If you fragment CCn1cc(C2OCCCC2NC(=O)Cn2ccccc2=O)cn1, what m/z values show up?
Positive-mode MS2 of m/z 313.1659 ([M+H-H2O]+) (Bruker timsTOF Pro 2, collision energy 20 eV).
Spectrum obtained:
313.166:52 271.156:16 226.135:2 214.099:3 172.088:100 142.087:6 114.092:29 72.082:6
CCS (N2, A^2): 181.6
